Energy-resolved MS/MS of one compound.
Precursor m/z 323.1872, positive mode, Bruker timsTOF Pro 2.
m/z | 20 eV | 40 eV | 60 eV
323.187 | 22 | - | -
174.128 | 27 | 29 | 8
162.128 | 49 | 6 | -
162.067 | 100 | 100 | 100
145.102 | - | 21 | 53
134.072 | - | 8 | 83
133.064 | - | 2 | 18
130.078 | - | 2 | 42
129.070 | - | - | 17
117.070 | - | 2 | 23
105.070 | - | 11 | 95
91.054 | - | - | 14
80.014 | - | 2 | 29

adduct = [M+H]+
fragments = 174.128 C12H16N+, 162.128 C11H16N+, 162.067 C8H8N3O+, 145.102 C11H13+, 134.072 C7H8N3+, 130.078 C10H10+, 129.070 C10H9+, 117.070 C9H9+
formula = C19H22N4O
smiles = COc1ccc2nc(CN3CCC(c4cccc(C)c4)C3)[nH]c2n1
